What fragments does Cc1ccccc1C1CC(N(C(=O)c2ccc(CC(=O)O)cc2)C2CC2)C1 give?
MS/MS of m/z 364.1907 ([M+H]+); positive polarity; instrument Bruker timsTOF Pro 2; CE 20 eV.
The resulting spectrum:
{"mz": [364.191, 220.098, 202.160, 163.040, 145.102], "intensity": [19, 3, 28, 100, 24], "ann": ["C23H26NO3+", "C12H14NO3+", "C14H20N+", "C9H7O3+", "C11H13+"]}
